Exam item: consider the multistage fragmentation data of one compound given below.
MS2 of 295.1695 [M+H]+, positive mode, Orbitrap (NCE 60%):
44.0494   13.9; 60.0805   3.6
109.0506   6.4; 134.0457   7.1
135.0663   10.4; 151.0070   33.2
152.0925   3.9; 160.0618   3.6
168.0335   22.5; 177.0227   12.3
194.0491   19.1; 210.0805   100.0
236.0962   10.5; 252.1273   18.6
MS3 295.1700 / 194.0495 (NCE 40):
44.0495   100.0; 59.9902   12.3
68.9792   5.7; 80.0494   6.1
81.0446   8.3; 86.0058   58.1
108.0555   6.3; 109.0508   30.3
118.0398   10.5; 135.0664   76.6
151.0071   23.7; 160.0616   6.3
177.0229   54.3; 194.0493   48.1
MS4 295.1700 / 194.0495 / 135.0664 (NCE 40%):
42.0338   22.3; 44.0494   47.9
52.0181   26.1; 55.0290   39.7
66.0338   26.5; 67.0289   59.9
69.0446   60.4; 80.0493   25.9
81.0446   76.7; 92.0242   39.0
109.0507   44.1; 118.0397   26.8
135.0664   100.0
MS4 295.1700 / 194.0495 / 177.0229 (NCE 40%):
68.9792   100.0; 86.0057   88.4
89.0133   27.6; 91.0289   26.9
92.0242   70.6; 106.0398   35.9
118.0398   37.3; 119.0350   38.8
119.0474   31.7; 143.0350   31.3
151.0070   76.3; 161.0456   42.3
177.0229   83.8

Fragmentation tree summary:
C13H23N6S+, minus C6H15N gives C7H8N5S+, minus CHNS gives C6H7N4+
C13H23N6S+, minus C6H15N gives C7H8N5S+, minus H3N gives C7H5N4S+
Question: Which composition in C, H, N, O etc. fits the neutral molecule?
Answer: C13H22N6S
Question: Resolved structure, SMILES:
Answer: CCCNc1nc(SCCC)nc2c1cnn2CCN
